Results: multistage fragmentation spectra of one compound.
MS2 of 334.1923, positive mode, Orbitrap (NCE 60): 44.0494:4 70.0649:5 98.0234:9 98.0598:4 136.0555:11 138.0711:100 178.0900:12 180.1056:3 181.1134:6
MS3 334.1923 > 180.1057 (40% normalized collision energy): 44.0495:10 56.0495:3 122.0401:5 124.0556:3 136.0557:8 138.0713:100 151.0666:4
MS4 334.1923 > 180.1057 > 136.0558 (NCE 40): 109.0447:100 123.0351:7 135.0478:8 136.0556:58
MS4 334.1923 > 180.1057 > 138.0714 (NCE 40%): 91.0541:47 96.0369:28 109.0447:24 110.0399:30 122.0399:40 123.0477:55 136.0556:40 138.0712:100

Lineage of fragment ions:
C18H25FN3O2+ -(C8H12NO2)-> C10H13FN2+ -(C2H6N)-> C8H7FN+
C18H25FN3O2+ -(C8H12NO2)-> C10H13FN2+ -(C2H4N)-> C8H9FN+
Question: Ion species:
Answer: [M+H]+
Question: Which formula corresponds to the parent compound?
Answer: C18H24FN3O2
Question: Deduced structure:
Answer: CC(C)CN1C(=O)CC(N2CCN(c3ccc(F)cc3)CC2)C1=O
